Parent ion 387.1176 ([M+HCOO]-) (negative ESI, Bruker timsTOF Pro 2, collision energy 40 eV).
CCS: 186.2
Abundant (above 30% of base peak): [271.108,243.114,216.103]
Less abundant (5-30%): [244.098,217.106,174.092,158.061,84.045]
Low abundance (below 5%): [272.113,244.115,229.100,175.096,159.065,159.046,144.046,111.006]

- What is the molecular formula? C16H17F3N2O3
- Deduced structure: O=C1CCCN1Cc1ccc(C(=O)N2CC(O)(C(F)(F)F)C2)cc1
